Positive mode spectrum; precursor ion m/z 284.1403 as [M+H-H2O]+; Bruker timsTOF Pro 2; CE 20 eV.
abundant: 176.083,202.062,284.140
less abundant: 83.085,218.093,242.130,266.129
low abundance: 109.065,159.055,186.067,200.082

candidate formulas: C16H19N3O3 (+3.1 ppm), C14H21F2N3S (+3.9 ppm), C16H19F4N (-5.9 ppm); 30 CHNOPSFCl formulas within 10 ppm
formula: C16H19N3O3
smiles: O=C(CC1(O)CCCC1)Nc1cccc(-n2cc[nH]c2=O)c1
